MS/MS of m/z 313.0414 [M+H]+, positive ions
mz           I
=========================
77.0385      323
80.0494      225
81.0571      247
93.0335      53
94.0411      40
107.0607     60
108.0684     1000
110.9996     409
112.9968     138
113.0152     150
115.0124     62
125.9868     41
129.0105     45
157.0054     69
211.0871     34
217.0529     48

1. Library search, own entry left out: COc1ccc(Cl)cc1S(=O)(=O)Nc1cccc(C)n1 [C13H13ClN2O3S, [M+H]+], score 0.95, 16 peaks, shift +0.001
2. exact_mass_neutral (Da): 312.0335
3. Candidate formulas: C13H13ClN2O3S (+1.9 ppm), C7H8F3N6O3P (-2.0 ppm), C7H11F2N6O2PS (-9.2 ppm); 92 CHNOPSFCl formulas within 10 ppm
4. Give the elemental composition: C13H13ClN2O3S
5. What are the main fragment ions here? 110.9996 C6H4Cl+, 108.0684 C6H8N2+, 77.0385 C6H5+
6. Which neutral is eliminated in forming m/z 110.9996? C7H10N2O3S
7. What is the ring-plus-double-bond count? 8
8. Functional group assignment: methoxy, sulfonamide, benzene ring, pyridine, aryl chloride
9. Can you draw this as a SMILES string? COc1ccc(Cl)cc1S(=O)(=O)Nc1cc(C)ccn1
10. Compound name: 5-chloro-2-methoxy-N-(4-methylpyridin-2-yl)benzene-1-sulfonamide
11. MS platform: Bruker timsTOF Pro 2
12. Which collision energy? 40 eV
13. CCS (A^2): 166.9
